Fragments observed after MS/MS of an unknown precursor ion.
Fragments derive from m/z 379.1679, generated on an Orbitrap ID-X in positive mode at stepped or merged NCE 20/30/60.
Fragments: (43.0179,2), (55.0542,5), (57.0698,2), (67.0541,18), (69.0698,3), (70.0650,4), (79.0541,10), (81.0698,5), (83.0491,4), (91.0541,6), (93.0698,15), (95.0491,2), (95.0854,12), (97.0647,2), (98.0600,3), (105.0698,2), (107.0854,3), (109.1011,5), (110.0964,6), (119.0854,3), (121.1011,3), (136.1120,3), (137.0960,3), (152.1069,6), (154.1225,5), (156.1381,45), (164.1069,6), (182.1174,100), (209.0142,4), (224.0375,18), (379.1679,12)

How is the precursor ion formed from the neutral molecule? [M+H]+
Assigned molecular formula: C19H26N2O4S
Enter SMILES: CSc1cc2c(cc1NC(=O)N1CCC(C3CCOCC3)C1)OCCO2
